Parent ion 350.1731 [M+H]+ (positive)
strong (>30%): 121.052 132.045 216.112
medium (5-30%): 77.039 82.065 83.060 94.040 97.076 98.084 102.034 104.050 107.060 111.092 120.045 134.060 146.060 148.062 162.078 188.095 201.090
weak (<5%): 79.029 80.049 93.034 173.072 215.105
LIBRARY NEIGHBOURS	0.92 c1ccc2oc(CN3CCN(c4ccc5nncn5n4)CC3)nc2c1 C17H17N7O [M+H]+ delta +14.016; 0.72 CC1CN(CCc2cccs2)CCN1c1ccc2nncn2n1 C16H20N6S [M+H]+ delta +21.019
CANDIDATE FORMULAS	C18H19N7O (+2.0 ppm), C11H24N7O4P (+8.8 ppm), C10H26F2N5O4P (-9.2 ppm), C12H23F4N3O4 (+9.6 ppm); 50 CHNOPSFCl formulas within 10 ppm
FORMULA	C18H19N7O
FRAGMENTS	216.112 C12H14N3O+; 148.062 C6H6N5+; 132.045 C8H6NO+; 121.052 C5H5N4+; 120.045 C7H6NO+; 111.092 C6H11N2+; 104.050 C7H6N+; 97.076 C5H9N2+
DIAGNOSTIC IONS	77.039 = phenyl
NAME	2-[(3-methyl-4-{[1,2,4]triazolo[4,3-b]pyridazin-6-yl}piperazin-1-yl)methyl]-1,3-benzoxazole
SMILES	CC1CN(Cc2nc3ccccc3o2)CCN1c1ccc2nncn2n1
INSTRUMENT	Bruker timsTOF Pro 2
COLLISION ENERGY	60 eV
CCS	186.2
